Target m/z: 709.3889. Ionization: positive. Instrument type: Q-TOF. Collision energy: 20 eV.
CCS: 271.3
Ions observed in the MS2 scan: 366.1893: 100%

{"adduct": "[2M+Na]+", "formula": "C18H25N5O2"}
